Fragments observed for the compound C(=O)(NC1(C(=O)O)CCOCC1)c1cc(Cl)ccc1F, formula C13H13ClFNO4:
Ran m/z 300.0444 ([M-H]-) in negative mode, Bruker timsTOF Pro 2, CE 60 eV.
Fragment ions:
mass;Abundance (%);annotation
75.0240;4;C6H3-
96.0456;2;C5H6NO-
111.0018;4;
126.9954;2;
128.9898;10;C6H3ClF-
142.0290;5;
144.0448;4;
151.9892;4;C7H3ClNO-
153.0094;10;
178.0061;100;C9H5ClNO-
188.0287;2;C8H8ClFNO-
190.0054;4;C10H5ClNO-
206.0348;4;
Collision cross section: 167.1
